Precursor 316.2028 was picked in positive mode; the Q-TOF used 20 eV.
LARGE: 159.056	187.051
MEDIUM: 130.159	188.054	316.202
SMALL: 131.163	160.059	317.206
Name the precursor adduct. [M+H]+
Candidate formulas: C15H26FN3O3 (-0.9 ppm), C18H25N3O2 (+2.7 ppm), C8H26FN9OS (-3.1 ppm); 18 CHNOPSFCl formulas within 10 ppm
Q: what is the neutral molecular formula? C18H25N3O2
Assigned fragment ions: 187.051 C10H7N2O2+; 159.056 C9H7N2O+; 130.159 C8H20N+
Q: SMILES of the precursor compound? CC(C)CN(CC(C)C)C(=O)Cn1ncc2ccccc2c1=O
Molecule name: N,N-bis(2-methylpropyl)-2-(1-oxo-1,2-dihydrophthalazin-2-yl)acetamide
